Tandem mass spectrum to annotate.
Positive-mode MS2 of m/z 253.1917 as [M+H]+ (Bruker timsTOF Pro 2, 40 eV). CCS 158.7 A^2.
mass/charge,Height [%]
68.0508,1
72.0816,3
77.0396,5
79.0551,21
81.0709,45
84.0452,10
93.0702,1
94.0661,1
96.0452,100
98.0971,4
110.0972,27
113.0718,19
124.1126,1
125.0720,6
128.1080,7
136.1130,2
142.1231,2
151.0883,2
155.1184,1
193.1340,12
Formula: C14H24N2O2
Smiles: C1CCC(N(Cc2cc(C)no2)C(C)C)C(O)C1
Name: 2-{[(3-methyl-1,2-oxazol-5-yl)methyl](propan-2-yl)amino}cyclohexan-1-ol
